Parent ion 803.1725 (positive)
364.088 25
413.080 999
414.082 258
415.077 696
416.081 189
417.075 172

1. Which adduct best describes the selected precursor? [2M+Na]+
2. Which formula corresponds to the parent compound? C20H20Cl2N2O2
3. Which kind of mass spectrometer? Bruker timsTOF Pro 2
4. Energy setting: 20/40/60 eV combined
5. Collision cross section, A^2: 274.5
